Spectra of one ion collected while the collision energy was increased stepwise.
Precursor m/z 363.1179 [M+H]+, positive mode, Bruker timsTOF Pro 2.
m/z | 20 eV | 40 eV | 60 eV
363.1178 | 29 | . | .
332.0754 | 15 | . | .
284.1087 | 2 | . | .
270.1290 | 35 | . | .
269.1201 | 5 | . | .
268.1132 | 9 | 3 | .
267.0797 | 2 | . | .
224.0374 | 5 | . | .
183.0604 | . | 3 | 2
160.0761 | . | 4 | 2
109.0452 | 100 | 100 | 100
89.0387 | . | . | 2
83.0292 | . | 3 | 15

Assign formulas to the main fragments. 332.0754 C17H15FNO3S+; 109.0452 C7H6F+
What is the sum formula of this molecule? C18H19FN2O3S
Annotation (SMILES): c1ccc(F)c(CN(C)S(=O)(=O)c2ccc(N3CCCC3=O)cc2)c1
